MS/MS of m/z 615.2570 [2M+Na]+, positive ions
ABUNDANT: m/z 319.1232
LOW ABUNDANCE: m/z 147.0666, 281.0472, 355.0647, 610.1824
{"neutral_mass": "296.1336", "formula": "C15H18F2N2O2", "precursor_ion": "C30H36F4N4NaO4+", "rdbe": "7", "instrument": "Bruker timsTOF Pro 2", "collision_energy": "20/40/60 eV combined", "ccs": "229.1"}
